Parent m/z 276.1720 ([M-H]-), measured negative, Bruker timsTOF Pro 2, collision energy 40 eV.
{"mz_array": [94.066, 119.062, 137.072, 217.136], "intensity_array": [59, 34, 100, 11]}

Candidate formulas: C15H23N3O2 (+0.9 ppm), C13H28NO3P (-5.1 ppm), C14H28ClNO2 (-5.7 ppm), C8H20FN9O (+6.5 ppm); 8 CHNOPSFCl formulas within 10 ppm
What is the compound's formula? C15H23N3O2
Moieties: amide
Annotated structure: Cc1cc(C)c(C(=O)NC2(CC(N)=O)CCCCC2)[nH]1
